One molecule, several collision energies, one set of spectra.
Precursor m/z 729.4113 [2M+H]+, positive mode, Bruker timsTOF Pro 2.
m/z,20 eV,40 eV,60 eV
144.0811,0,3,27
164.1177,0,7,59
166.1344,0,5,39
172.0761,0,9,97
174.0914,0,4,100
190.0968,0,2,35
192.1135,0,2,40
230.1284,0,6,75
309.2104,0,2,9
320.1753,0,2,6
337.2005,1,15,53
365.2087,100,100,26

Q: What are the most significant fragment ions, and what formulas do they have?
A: 365.2087 C20H25N6O+; 192.1135 C10H14N3O+; 190.0968 C10H12N3O+; 166.1344 C9H16N3+; 164.1177 C9H14N3+
Q: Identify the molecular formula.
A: C20H24N6O
Q: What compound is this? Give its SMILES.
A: C(=O)(c1nnn(-c2cccc(C)c2)c1C)N1CCCC(c2cc(C)n[nH]2)C1
Q: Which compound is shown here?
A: 1-[5-methyl-1-(3-methylphenyl)-1H-1,2,3-triazole-4-carbonyl]-3-(3-methyl-1H-pyrazol-5-yl)piperidine
